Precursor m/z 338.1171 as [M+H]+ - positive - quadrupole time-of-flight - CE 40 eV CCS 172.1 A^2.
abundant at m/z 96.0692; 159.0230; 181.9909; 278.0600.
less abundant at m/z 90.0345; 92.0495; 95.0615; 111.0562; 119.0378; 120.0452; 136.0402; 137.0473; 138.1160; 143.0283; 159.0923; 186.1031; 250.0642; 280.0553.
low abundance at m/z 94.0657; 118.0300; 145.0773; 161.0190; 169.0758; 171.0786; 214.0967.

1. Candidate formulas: C15H19N3O4S (+0.6 ppm), C18H15F4NO (+2.5 ppm), C9H22Cl2FN5O3 (+4.3 ppm); 67 CHNOPSFCl formulas within 10 ppm
2. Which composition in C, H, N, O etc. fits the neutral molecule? C15H19N3O4S
3. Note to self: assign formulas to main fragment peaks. 278.0600 C12H12N3O3S+; 181.9909 C7H4NO3S+; 138.1160 C8H14N2+; 137.0473 C7H7NO2+; 136.0402 C7H6NO2+; 120.0452 C7H6NO+; 119.0378 C7H5NO+; 96.0692 C5H8N2+
4. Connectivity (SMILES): Cc1nn(C(C)C)c(C)c1S(=O)(=O)Nc1cccc(C(=O)O)c1
5. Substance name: 3-[3,5-dimethyl-1-(propan-2-yl)-1H-pyrazole-4-sulfonamido]benzoic acid
